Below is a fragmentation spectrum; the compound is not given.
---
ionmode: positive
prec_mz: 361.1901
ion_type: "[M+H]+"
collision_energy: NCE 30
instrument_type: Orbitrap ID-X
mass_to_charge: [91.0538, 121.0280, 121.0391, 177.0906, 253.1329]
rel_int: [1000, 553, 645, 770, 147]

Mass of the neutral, [M+H]+ basis: 361.1901 - 1.0073 = 360.1828 Da
Considering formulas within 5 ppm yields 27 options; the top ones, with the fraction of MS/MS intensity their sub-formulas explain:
C15H28N4O4S -0.8 ppm, 100%
C13H22F2N8O2 -1.5 ppm, 100%
C23H24N2O2 -2.6 ppm, 100%
C14H26FN6O2P -3.0 ppm, 100%
C16H29N2O5P +3.9 ppm, 95%
Candidate C23H24N2O2 preferred (-2.6 ppm, RDBE 13); candidates such as C15H28N4O4S achieve the same coverage only with more heteroatom kinds.
Sub-formulas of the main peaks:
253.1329 C16H17N2O+, loss of C7H8O
177.0906 C11H13O2+, loss of C12H12N2
121.0391 C6H5N2O+, loss of C17H20O
121.0280 C7H5O2+, loss of C16H20N2
91.0538 C7H7+, loss of C16H18N2O2; benzyl/tropylium
Cleaved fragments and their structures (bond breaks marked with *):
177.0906 *C(=O)c1ccc(OCC(C)C)cc1
121.0391 *C(=O)N(*)c1ccccn1
121.0280 *Oc1ccc(C(*)=O)cc1
91.0538 *Cc1ccccc1
With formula C23H24N2O2, the structure that explains the spectrum is c1cc(C(=O)N(Cc2ccccc2)c2ccccn2)ccc1OCC(C)C.
